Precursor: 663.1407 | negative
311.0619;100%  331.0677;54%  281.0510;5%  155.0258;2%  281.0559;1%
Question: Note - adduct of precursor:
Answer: [2M-H]-
Question: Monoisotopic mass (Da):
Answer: 332.0743
Question: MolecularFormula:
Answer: C15H13FN4O2S
Question: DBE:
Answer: 11
Question: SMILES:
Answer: c12nc(NC(=O)NCc3cc(C#N)ccc3F)sc1COCC2
Question: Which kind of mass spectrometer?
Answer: Bruker timsTOF Pro 2
Question: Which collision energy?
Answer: 20 eV
Question: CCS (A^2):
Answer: 254.9
